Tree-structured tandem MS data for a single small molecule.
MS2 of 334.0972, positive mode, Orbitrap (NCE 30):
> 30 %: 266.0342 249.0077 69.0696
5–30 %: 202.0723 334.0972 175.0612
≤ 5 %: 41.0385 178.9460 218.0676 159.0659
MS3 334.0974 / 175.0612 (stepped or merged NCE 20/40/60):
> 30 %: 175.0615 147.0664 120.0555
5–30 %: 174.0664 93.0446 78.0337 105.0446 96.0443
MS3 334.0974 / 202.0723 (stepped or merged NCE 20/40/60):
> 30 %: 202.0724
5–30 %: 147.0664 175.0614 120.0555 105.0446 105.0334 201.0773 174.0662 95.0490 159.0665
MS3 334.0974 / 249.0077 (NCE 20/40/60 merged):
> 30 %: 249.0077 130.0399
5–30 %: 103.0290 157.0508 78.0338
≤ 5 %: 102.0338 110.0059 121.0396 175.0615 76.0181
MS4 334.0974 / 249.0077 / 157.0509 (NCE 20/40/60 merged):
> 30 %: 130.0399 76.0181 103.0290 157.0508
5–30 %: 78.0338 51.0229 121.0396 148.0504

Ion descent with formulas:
C14H16N5O3S+, minus C5H8O2S gives C9H8N5O+
C14H16N5O3S+, minus C5H11N gives C9H5N4O3S+, minus CO3S gives C8H5N4+
- How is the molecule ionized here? [M+H]+
- Give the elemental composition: C14H15N5O3S
- Deduced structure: CC1(NC(=O)c2ccc3c(c2)S(=O)(=O)Nc2ncnn2-3)CCC1
